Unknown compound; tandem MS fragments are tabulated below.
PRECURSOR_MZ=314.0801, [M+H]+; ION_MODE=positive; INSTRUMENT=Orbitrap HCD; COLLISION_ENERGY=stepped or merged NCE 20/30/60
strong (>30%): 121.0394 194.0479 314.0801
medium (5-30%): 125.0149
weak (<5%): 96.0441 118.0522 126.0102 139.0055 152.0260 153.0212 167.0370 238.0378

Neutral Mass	313.0730
Precursor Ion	C15H13ClN5O+
Fragments	194.0479 C9H9ClN3+; 125.0149 C7H6Cl+; 121.0394 C6H5N2O+
Diagnostic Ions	125.0149 = chlorobenzyl
Formula	C15H12ClN5O
Rdbe	12
Groups	amide, benzene ring, pyridine, aryl chloride
Smiles	Cc1nc(C(=O)Nc2cccnc2)nn1-c1cccc(Cl)c1
